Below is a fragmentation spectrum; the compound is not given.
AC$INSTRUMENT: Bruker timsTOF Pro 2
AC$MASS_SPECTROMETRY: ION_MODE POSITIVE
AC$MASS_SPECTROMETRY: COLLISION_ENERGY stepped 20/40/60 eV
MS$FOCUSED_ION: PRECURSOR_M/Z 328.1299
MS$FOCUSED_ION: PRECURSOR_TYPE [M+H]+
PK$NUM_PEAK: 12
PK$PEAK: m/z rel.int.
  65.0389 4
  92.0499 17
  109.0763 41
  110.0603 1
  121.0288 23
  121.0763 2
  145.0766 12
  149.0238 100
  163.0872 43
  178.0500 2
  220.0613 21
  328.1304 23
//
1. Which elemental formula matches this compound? C17H17N3O4
2. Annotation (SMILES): Cc1cccc(NC(=O)CCNC(=O)c2ccc3c(c2)OCO3)n1
